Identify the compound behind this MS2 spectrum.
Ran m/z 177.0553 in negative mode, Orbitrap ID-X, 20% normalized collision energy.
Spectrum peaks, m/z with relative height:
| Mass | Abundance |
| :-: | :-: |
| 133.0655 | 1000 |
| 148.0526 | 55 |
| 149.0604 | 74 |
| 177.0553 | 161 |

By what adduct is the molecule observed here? [M-H]-. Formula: C10H10O3. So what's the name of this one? 7-Methyl-2,3-dihydrobenzofuran-2-carboxylic acid. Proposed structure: Cc1cccc2c1OC(C(=O)O)C2.
